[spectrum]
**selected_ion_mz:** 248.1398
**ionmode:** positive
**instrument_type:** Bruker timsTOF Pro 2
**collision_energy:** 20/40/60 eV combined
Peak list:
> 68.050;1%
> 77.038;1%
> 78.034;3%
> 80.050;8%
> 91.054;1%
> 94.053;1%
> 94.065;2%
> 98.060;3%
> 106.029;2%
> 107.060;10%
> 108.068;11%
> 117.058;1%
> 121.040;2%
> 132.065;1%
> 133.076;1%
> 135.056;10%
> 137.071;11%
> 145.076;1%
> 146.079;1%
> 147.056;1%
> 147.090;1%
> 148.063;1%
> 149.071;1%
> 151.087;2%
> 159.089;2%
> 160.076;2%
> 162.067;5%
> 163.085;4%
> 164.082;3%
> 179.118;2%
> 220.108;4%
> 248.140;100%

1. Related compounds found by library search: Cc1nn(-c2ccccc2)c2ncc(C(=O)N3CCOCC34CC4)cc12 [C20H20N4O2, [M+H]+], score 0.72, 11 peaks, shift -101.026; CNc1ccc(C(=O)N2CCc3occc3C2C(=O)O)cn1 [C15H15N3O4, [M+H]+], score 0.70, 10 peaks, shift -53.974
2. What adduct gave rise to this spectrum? [M+H]+
3. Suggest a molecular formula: C13H17N3O2
4. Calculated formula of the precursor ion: C13H18N3O2+
5. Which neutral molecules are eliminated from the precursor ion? C2H4 (ethylene) to 220.108
6. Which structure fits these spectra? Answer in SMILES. CNc1ccc(C(=O)N2CCOCC23CC3)cn1
